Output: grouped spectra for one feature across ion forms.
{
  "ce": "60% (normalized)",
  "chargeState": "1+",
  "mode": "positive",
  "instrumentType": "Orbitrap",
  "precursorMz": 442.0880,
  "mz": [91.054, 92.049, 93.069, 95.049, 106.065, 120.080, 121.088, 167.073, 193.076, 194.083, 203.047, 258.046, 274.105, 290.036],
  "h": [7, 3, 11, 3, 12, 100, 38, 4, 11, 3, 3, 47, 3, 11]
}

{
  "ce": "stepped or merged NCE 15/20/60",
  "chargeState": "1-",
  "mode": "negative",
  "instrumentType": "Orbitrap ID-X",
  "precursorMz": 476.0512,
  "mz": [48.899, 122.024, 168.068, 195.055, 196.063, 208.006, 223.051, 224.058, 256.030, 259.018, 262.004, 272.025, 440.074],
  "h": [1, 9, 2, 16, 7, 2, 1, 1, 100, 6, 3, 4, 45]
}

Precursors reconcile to 441.0807 from 442.0880 as [M+H]+, 441.0818 from 476.0512 as [M+Cl]-.
{"formula": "C21H19N3O4S2", "fragments": "from the [M+Cl]- precursor, 440.074 C21H18N3O4S2-", "smiles": "Cc1ccc(C)c(NS(=O)(=O)c2ccc(NC3=NS(=O)(=O)c4ccccc43)cc2)c1"}
